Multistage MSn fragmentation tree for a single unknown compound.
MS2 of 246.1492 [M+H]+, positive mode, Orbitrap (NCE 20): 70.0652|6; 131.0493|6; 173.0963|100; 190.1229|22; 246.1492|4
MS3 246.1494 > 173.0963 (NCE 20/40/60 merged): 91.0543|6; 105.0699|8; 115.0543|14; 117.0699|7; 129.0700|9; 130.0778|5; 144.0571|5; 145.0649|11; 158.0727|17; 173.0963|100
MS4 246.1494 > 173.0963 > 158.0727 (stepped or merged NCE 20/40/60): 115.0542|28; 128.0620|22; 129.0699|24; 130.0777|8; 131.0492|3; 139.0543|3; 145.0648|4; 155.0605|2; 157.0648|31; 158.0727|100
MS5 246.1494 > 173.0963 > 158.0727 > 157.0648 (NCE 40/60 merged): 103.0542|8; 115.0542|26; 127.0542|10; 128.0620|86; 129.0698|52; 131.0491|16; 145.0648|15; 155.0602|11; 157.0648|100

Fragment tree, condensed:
C15H20NO2+ -(C3H7NO)-> C12H13O+ -(CH3)-> C11H10O+ -(H)-> C11H9O+
Question: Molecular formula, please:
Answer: C15H19NO2
Question: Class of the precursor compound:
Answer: Organoheterocyclic compounds > Coumarans
Question: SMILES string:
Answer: CCC(=O)NCC1CC1c1cccc2c1CCO2
Question: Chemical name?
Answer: Tasimelteon
